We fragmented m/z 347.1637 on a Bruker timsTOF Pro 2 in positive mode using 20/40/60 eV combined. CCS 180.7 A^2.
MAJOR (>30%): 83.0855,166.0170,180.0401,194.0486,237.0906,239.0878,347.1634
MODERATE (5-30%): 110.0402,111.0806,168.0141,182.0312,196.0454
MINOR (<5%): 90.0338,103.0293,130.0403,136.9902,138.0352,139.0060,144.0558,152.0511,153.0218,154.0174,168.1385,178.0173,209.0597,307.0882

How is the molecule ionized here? [M+H]+. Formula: C18H23ClN4O. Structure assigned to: 5-chloro-6-[4-(2-cyclopentylacetyl)-1,4-diazepan-1-yl]pyridine-3-carbonitrile. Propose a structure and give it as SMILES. N#Cc1cnc(N2CCCN(C(=O)CC3CCCC3)CC2)c(Cl)c1.
